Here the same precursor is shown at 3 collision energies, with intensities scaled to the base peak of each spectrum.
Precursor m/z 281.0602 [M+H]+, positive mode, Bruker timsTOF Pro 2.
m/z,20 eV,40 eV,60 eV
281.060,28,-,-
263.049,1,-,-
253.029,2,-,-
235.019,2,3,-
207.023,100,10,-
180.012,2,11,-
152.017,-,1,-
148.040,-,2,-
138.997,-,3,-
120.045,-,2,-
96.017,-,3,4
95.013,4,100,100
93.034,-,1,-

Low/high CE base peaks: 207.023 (C9H7N2O2S+) / 95.013 (C5H3O2+).
Main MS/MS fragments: 207.023 C9H7N2O2S+, 95.013 C5H3O2+. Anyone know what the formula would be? C12H12N2O4S. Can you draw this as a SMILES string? c1coc(C(=O)Nc2nc(CC(=O)OCC)cs2)c1.
